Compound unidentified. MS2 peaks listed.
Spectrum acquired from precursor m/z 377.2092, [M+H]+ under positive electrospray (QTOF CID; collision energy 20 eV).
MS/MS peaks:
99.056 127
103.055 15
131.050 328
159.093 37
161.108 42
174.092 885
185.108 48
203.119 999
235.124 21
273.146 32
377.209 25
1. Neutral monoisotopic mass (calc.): 376.2012
2. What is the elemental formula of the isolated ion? C21H25N6O+
3. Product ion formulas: 203.119 C12H15N2O+, 174.092 C11H12NO+, 131.050 C9H7O+
4. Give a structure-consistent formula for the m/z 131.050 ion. C9H7O+
5. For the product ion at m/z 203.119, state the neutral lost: C9H10N4
6. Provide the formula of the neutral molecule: C21H24N6O
7. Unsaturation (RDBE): 13
8. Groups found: lactam; tertiary amine; benzene ring
9. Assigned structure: Cc1cccc(C)c1-n1nnnc1CN1CCNC(=O)CC1c1ccccc1
